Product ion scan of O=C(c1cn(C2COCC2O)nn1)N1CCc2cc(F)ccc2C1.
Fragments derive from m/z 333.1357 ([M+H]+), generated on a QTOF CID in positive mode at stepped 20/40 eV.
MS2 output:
      m/z intensità assegnazione
-----------------------------
   69.034        76    C4H5O+
   70.028        51   C3H4NO+
  110.060        58
  135.061        70    C9H8F+
  142.065       238   C10H8N+
  150.072       956   C9H9FN+
  152.086        59  C9H11FN+
  156.066      1000
  159.060        75
  178.066        67 C10H9FNO+
  305.128       128
  333.135       236 C16H18FN4O3+
